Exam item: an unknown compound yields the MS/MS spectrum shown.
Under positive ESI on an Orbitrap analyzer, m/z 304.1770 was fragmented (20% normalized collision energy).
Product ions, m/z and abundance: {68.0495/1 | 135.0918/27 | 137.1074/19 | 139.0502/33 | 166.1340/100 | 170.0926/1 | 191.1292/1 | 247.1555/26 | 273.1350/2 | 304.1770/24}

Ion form [M+H]+; neutral M computed as 304.1770 - 1.0073 = 303.1697.
9 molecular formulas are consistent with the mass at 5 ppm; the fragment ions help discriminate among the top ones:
C15H21N5O2 +0.7 ppm, 100%
C12H22FN5O3 -3.1 ppm, 86%
C10H22ClN9 +3.5 ppm, 82%
C13H26N3O3P -4.8 ppm, 86%
Taking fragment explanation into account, C15H21N5O2 ranks highest (+0.7 ppm; RDBE 8).
Key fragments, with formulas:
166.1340 C9H16N3+, loss of C6H6N2O2
139.0502 C6H7N2O2+, loss of C9H15N3
137.1074 C8H13N2+, loss of C7H9N3O2
135.0918 C8H11N2+, loss of C7H11N3O2
Fragments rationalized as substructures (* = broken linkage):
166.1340 *N(C)Cc1cnc(C(C)C)nc1
139.0502 *C(=O)Nc1nc(C)c(C)o1
137.1074 *Cc1cnc(C(C)C)nc1
135.0918 *Cc1cnc(C(C)C)nc1
Structure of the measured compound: 3-(4,5-dimethyl-1,3-oxazol-2-yl)-1-methyl-1-{[2-(propan-2-yl)pyrimidin-5-yl]methyl}urea, C15H21N5O2, Cc1nc(NC(=O)N(C)Cc2cnc(C(C)C)nc2)oc1C.
